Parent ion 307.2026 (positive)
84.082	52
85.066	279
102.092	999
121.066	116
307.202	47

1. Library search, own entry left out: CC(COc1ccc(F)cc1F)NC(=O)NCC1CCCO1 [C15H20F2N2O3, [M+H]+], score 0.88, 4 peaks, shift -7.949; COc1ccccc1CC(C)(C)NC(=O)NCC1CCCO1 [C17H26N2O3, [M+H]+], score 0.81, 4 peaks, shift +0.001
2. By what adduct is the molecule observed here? [M+H]+
3. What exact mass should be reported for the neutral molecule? 306.1943
4. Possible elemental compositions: C16H31ClO3 (-2.8 ppm), C17H26N2O3 (+3.2 ppm), C15H23FN6 (-4.9 ppm), C17H26F4 (-5.7 ppm), C10H23FN8O2 (+8.2 ppm); 15 CHNOPSFCl formulas within 10 ppm
5. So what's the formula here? C17H26N2O3
6. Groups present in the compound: methoxy, urea, benzene ring
7. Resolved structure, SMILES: COc1ccc(CCC(C)NC(=O)NCC2CCCO2)cc1
8. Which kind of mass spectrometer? Bruker timsTOF Pro 2
9. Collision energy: stepped 20/40/60 eV
10. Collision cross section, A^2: 169.6
